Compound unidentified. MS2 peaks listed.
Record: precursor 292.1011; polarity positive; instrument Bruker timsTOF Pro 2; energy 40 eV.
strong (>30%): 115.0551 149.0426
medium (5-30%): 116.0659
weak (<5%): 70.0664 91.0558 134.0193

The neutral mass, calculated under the [M+H]+ assumption, is 292.1011 - 1.0073 = 291.0938 Da.
32 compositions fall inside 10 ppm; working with C15H17NO3S (+3.1 ppm; RDBE 8).
Assigned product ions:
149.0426 C9H9S+, loss of C6H9NO3
115.0551 C9H7+, loss of C6H11NO3S
Fragment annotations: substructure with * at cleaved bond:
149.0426 *C1SCCc2ccccc21
Structure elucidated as O=C(O)C1CCCN1C(=O)C1SCCc2ccccc21; its formula is C15H17NO3S.
